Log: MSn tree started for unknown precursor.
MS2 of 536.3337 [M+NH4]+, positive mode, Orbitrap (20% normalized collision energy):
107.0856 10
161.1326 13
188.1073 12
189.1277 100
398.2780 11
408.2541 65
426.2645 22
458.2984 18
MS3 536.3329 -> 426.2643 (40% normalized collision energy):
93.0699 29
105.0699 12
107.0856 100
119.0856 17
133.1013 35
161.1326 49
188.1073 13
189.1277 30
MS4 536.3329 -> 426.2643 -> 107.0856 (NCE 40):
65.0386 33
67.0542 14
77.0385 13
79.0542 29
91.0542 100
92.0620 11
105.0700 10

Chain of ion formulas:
C28H46N3O7+ -(C2H10N2O3)-> C26H36NO4+
{"formula": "C28H42N2O7", "class": "Phenylpropanoids and polyketides / Macrolactams", "smiles": "COC1CCC=C(C)C(=O)Nc2cc(O)cc(c2)CC(C)CC(OC)C(O)C(C)C=C(C)C1OC(N)=O", "main_family": "Streptomycetaceae"}
